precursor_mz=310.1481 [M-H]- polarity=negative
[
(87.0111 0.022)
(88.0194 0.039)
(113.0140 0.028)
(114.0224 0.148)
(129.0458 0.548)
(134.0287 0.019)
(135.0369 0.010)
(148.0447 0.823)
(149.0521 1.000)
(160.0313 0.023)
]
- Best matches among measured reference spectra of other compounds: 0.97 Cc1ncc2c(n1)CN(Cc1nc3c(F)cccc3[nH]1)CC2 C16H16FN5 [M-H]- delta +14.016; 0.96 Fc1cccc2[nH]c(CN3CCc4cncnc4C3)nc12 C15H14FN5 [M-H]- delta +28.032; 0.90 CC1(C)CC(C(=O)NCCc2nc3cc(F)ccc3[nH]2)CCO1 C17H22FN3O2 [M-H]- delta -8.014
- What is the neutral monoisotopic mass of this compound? 311.1546
- Empirical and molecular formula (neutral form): C17H18FN5
- Give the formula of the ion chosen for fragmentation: C17H17FN5-
- The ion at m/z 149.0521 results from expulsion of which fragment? C9H11N3
- Enter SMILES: CCc1ncc2c(n1)CN(Cc1nc3c(F)cccc3[nH]1)CC2
- Identify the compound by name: 2-({2-ethyl-5H,6H,7H,8H-pyrido[3,4-d]pyrimidin-7-yl}methyl)-4-fluoro-1H-1,3-benzodiazole
- Which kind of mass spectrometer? Bruker timsTOF Pro 2
- Collision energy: 60 eV
- CCS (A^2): 179.0
